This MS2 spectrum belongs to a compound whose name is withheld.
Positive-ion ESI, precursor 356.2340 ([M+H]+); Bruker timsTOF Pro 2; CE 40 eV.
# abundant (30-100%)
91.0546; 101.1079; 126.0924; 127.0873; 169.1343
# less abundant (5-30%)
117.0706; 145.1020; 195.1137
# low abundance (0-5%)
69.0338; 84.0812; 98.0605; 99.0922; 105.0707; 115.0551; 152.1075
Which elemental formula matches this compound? C21H29N3O2. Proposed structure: O=C(NC(Cc1ccccc1)C1CC1)N1CCCN(C(=O)C2CC2)CC1.
